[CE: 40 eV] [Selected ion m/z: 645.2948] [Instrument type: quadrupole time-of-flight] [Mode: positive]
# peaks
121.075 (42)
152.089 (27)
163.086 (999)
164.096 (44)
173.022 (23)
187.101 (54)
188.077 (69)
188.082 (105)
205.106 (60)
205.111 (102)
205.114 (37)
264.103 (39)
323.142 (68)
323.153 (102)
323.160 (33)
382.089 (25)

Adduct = [2M+H]+
Formula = C18H18N4O2
Fragments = 188.082 C10H10N3O+; 163.086 C9H11N2O+; 121.075 C7H9N2+
Smiles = n1c(CNc2cccc(NC(C)=O)c2)noc1Cc1ccccc1
